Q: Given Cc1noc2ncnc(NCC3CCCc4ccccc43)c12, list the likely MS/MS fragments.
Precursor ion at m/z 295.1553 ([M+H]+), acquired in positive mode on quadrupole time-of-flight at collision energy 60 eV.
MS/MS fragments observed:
s, 30-100%: [91.0551 [C7H7+] 105.0710 [C8H9+] 115.0549 [C9H7+] 117.0706 [C9H9+] 128.0629 [C10H8+] 129.0705 [C10H9+] 130.0785 [C10H10+]]
m, 5-30%: [116.0624 [C9H8+]]
Collision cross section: 166.5
